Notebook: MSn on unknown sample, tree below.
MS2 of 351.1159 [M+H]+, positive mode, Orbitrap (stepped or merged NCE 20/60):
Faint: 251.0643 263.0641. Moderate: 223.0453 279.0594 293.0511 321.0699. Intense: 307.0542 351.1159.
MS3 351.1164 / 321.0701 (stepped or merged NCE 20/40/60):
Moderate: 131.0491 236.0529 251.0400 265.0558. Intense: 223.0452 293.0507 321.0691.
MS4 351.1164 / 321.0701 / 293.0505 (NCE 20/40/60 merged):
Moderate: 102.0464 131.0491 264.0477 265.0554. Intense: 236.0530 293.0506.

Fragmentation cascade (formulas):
C20H19N2O2S+, minus C2H6 gives C18H13N2O2S+, minus CH2N gives C17H11NO2S+
Formula: C20H18N2O2S. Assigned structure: CCN(CC)c1ccc2cc(-c3nc4ccccc4s3)c(=O)oc2c1. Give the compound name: Coumarin 6.
